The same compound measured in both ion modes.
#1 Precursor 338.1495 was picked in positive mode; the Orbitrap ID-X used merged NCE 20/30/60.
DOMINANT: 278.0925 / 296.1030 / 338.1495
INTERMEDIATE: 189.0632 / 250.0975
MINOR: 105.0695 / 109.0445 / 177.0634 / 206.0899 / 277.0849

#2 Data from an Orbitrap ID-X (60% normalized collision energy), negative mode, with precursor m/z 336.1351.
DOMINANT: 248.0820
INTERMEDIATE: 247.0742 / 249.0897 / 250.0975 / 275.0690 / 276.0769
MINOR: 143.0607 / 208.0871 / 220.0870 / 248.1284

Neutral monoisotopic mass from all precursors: 337.1422 from 338.1495 as [M+H]+; 337.1424 from 336.1351 as [M-H]-.
formula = C19H19N3O3
fragments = from the [M-H]- precursor, 276.0769 C16H10N3O2-; 250.0975 C15H12N3O-; 248.0820 C15H10N3O-; 220.0870 C14H10N3-
smiles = Cc1ccc2c(Nc3ccc(O)cc3)c(C(=O)OC(C)C)cnc2n1
name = PROPAN-2-YL 4-[(4-HYDROXYPHENYL)AMINO]-7-METHYL-1,8-NAPHTHYRIDINE-3-CARBOXYLATE
